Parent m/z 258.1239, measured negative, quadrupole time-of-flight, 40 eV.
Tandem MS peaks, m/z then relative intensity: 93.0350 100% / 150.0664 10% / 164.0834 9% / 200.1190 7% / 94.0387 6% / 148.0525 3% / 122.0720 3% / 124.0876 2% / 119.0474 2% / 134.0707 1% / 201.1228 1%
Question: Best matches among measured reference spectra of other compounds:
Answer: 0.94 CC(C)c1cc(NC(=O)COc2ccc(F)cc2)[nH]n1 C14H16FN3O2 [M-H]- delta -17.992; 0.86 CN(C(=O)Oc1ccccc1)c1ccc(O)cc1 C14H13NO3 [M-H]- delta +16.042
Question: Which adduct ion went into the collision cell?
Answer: [M-H]-
Question: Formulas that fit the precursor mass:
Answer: C14H17N3O2 (-3.5 ppm), C6H19ClFN7O (-4.6 ppm), C12H16F3N3 (+6.0 ppm), C10H13N9 (+6.9 ppm); 12 CHNOPSFCl formulas within 10 ppm
Question: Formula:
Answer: C14H17N3O2
Question: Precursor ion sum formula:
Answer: C14H16N3O2-
Question: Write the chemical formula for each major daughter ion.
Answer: 164.0834 C8H10N3O-, 150.0664 C7H8N3O-, 93.0350 C6H5O-
Question: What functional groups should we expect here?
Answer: amide; benzene ring; pyrazole
Question: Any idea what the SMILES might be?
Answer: CC(C)c1c[nH]nc1NC(=O)COc1ccccc1
